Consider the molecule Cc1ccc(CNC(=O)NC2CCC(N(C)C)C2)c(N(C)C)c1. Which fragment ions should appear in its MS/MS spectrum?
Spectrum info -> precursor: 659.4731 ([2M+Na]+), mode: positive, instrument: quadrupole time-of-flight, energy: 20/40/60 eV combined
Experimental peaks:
148.1125|95,151.1203|69,177.0991|86,187.1213|101
213.1019|28,341.2320|1000
